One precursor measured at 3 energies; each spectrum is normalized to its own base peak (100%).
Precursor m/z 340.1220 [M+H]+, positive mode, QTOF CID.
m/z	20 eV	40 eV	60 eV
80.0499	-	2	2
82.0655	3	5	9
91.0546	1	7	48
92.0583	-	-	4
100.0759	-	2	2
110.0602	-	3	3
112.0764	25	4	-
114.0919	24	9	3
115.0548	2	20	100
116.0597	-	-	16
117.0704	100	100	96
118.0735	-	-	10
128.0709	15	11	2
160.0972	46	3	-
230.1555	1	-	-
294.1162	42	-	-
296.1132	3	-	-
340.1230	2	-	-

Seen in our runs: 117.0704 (C9H9+) tops the low-energy scan, 115.0548 (C9H7+) tops the high-energy scan.
Formula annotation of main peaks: 294.1162 C15H20NO3S+, 160.0972 C7H14NO3+, 128.0709 C6H10NO2+, 117.0704 C9H9+, 115.0548 C9H7+, 114.0919 C6H12NO+, 112.0764 C6H10NO+, 91.0546 C7H7+. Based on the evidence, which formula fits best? C16H21NO5S. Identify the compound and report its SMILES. COC1(C(=O)O)CCCN(S(=O)(=O)C2Cc3ccccc3C2)C1. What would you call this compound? 1-(2,3-dihydro-1H-indene-2-sulfonyl)-3-methoxypiperidine-3-carboxylic acid.
